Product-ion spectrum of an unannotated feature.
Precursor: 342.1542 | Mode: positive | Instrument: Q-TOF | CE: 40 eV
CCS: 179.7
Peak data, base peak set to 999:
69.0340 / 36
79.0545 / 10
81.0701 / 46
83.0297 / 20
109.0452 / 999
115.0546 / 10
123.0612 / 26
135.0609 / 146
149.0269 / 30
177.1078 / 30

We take [M+H]+, so the intact neutral weighs 342.1542 - 1.0073 = 341.1469 Da.
Mass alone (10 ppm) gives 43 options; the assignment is C17H24FNO3S, error +2.4 ppm, RDBE 6.
Fragment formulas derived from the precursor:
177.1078 C12H14F+, loss of C5H11NO3S
149.0269 C5H9O3S+, loss of C12H16FN
135.0609 C9H8F+, loss of C8H17NO3S
109.0452 C7H6F+, loss of C10H19NO3S; fluorobenzyl
81.0701 C6H9+, loss of C11H16FNO3S
69.0340 C4H5O+, loss of C13H20FNO2S
Everything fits C1CCC(C(NC(=O)C(C)CS(C)(=O)=O)c2ccccc2F)C1, a C17H24FNO3S molecule.
